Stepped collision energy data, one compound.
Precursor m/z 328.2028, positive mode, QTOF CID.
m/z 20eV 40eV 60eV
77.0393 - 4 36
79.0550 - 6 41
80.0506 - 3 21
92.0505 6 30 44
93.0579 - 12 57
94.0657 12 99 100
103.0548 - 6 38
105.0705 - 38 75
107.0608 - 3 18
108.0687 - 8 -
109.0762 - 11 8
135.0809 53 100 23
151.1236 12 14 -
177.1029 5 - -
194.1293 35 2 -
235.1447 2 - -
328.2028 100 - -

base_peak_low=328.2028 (C19H26N3O2+); base_peak_high=94.0657 (C6H8N+)
Question: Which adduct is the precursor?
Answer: [M+H]+
Question: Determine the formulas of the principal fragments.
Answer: 194.1293 C10H16N3O+; 151.1236 C9H15N2+; 135.0809 C9H11O+; 109.0762 C6H9N2+; 107.0608 C6H7N2+; 105.0705 C8H9+; 103.0548 C8H7+; 94.0657 C6H8N+
Question: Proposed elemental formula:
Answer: C19H25N3O2
Question: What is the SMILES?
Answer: COc1ccccc1C(C)NC(=O)N(Cc1cccnc1)C(C)C
Question: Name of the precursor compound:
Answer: 3-[1-(2-methoxyphenyl)ethyl]-1-(propan-2-yl)-1-[(pyridin-3-yl)methyl]urea
